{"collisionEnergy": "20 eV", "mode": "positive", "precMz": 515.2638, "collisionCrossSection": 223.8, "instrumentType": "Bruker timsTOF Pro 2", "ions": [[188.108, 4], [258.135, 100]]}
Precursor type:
[2M+H]+
What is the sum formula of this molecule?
C13H15N5O
Identify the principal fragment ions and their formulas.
258.135 C13H16N5O+; 188.108 C12H14NO+
Suggested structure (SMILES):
n1nnc(Cc2ccc(NC(=O)C3CCC3)cc2)[nH]1
